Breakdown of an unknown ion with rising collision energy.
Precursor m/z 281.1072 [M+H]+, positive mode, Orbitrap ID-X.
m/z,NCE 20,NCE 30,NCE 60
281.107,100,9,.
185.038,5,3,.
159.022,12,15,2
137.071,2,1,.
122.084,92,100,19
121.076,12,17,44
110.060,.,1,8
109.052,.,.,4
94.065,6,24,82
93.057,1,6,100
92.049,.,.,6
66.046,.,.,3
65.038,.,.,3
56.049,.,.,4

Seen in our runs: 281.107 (C12H17N4O2S+) tops the low-energy scan, 93.057 (C6H7N+) tops the high-energy scan.
Determine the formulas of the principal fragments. 159.022 C5H7N2O2S+, 122.084 C7H10N2+, 121.076 C7H9N2+, 94.065 C6H8N+, 93.057 C6H7N+. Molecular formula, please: C12H16N4O2S. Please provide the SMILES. CCn1cc(S(=O)(=O)N(C)c2cccc(C)n2)cn1. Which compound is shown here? 1-ethyl-N-methyl-N-(6-methylpyridin-2-yl)-1H-pyrazole-4-sulfonamide.
